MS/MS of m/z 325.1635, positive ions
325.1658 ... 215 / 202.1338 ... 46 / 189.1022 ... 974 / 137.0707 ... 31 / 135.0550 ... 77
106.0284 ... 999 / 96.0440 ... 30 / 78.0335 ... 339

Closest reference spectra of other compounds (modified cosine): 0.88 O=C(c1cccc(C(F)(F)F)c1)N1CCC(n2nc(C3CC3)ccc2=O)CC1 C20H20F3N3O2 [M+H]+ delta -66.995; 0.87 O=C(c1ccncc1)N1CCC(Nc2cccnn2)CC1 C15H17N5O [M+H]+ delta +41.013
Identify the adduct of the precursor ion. [M+Na]+
Chemical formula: C16H22N4O2
Instrument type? Orbitrap ID-X
Energy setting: stepped or merged NCE 20/30/60
